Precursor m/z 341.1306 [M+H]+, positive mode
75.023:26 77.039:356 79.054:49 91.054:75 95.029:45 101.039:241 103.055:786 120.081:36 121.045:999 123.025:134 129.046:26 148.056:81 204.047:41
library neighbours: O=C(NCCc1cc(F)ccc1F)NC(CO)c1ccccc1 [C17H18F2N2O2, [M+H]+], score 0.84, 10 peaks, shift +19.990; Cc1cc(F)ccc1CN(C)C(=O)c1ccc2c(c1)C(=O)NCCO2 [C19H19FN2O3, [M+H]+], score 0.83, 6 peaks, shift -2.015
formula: C19H17FN2O3
fragments: 204.047 C11H7FNO2+, 148.056 C9H7FN+, 103.055 C8H7+, 101.039 C8H5+, 95.029 C6H4F+, 91.054 C7H7+, 79.054 C6H7+, 77.039 C6H5+
smiles: O=C(Cc1coc(-c2ccc(F)cc2)n1)NC(CO)c1ccccc1
instrument: Bruker timsTOF Pro 2
collision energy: 60 eV
ccs: 182.9
